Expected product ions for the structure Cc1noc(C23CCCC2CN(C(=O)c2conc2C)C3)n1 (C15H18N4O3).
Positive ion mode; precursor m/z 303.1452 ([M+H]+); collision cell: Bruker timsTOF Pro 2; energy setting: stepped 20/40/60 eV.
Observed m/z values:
<peaks>
m/z: 81.071 | I: 3 [C6H9+]
m/z: 82.029 | I: 29 [C4H4NO+]
m/z: 110.024 | I: 32 [C5H4NO2+]
m/z: 110.097 | I: 6 [C7H12N+]
m/z: 112.040 | I: 4 [C5H6NO2+]
m/z: 165.103 | I: 3 [C9H13N2O+]
m/z: 192.114 | I: 10 [C10H14N3O+]
m/z: 194.130 | I: 41 [C10H16N3O+]
m/z: 220.109 | I: 4 [C11H14N3O2+]
m/z: 303.146 | I: 100 [C15H19N4O3+]
</peaks>
CCS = 165.0
